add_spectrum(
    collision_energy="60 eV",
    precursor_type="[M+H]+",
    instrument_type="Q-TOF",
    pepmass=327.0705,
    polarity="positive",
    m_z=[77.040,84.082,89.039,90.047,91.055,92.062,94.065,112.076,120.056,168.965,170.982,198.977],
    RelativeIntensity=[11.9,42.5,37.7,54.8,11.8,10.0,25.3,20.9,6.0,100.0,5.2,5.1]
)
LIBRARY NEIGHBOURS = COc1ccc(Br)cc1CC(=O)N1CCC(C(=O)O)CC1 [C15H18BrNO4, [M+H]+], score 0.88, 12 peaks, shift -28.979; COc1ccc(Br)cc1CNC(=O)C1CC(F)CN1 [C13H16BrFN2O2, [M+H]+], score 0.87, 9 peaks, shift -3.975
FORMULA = C14H19BrN2O2
DIAGNOSTIC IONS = 91.055 = benzyl/tropylium, 84.082 = tetrahydropyridinium (piperidine type), 77.040 = phenyl
SMILES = COc1ccc(Br)cc1CNC(=O)C1CCNCC1
